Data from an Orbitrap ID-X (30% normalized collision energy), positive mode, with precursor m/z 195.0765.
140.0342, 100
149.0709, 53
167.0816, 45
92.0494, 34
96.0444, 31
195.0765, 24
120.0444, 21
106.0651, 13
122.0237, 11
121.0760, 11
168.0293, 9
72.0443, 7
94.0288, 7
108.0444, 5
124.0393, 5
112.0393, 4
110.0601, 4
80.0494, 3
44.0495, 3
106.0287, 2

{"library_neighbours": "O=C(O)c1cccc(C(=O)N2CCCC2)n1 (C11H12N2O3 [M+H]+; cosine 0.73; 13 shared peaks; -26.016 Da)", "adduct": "[M+H]+", "formula": "C9H10N2O3", "fragments": "167.0816 C8H11N2O2+, 149.0709 C8H9N2O+, 120.0444 C7H6NO+, 96.0444 C5H6NO+, 92.0494 C6H6N+", "smiles": "OC(=O)c1cccc(C(=O)N(C)C)n1"}
